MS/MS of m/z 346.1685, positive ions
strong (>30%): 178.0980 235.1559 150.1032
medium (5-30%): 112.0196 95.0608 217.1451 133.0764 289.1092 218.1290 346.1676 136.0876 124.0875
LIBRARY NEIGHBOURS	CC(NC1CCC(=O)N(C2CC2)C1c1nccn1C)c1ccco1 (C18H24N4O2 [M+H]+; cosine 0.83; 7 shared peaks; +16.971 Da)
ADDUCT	[M+H]+
FORMULA	C17H20FN5O2
FRAGMENTS	289.1092 C14H14FN4O2+, 235.1559 C12H19N4O+, 218.1290 C12H16N3O+, 217.1451 C12H17N4+, 178.0980 C9H12N3O+, 133.0764 C8H9N2+, 112.0196 C5H3FNO+, 95.0608 C5H7N2+
SMILES	[nH]1cc(F)cc1C(=O)NC1CCC(=O)N(C2CC2)C1c1ccnn1C
NAME	N-[(2R,3R)-1-cyclopropyl-2-(1-methyl-1H-pyrazol-5-yl)-6-oxopiperidin-3-yl]-4-fluoro-1H-pyrrole-2-carboxamide
INSTRUMENT	Bruker timsTOF Pro 2
COLLISION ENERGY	20/40/60 eV combined
CCS	183.8
